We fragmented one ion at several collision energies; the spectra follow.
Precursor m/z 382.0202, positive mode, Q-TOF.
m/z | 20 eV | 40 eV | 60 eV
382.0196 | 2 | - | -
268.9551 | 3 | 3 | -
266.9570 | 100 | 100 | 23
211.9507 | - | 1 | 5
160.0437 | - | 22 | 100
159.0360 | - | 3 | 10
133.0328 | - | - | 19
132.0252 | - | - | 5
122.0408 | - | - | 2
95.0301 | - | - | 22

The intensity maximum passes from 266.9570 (C10H5BrFN2O+) at low energy to 160.0437 (C9H5FN2+) at high energy.
Give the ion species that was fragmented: [M+H]+. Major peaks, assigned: 266.9570 C10H5BrFN2O+; 160.0437 C9H5FN2+; 159.0360 C9H4FN2+; 95.0301 C6H4F+. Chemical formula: C15H13BrFN3O3. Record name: 2-{1-[4-bromo-1-(4-fluorophenyl)-1H-pyrazol-3-yl]-N-cyclopropylformamido}acetic acid. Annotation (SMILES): O=C(O)CN(C(=O)c1nn(-c2ccc(F)cc2)cc1Br)C1CC1.
